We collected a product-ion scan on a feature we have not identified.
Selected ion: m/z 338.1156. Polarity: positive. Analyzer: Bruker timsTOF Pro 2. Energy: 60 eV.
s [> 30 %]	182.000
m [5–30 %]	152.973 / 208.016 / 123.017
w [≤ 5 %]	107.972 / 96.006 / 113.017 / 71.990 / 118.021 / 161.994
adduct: [M+H]+
formula: C13H18F3N3O2S
smiles: FC(F)(F)c1nnc(N2CCC(OCC3CCOC3)CC2)s1
name: 4-[(oxolan-3-yl)methoxy]-1-[5-(trifluoromethyl)-1,3,4-thiadiazol-2-yl]piperidine
